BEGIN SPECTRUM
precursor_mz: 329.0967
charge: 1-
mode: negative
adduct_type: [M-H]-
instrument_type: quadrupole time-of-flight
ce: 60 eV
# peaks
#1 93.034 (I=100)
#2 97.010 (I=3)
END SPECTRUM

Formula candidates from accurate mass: C17H18N2O3S (+0.5 ppm), C15H20FO5P (+2.2 ppm), C17H16ClFN4 (-2.4 ppm), C9H22N4O5S2 (+2.5 ppm), C8H17F2N6O4P (+6.9 ppm); 74 CHNOPSFCl formulas within 10 ppm
Elemental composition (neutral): C17H18N2O3S
Which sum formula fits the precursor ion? C17H17N2O3S-
Which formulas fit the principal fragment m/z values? 97.010 C5H5S-, 93.034 C6H5O-
What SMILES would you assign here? Cc1ccc(C(=O)NCC(=O)N2CC(Oc3ccccc3)C2)s1
